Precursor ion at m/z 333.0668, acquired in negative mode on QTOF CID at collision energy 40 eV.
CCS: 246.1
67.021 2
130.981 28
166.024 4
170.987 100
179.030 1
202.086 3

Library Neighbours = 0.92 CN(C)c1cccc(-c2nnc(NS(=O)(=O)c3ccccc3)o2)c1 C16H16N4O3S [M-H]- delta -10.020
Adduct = [M-H]-
Neutral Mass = 334.0736
Formula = C14H14N4O4S
Fragments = 130.981 C4H3O3S-
Smiles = CN(C)c1cccc(-c2nnc(NS(=O)(=O)c3ccoc3)o2)c1
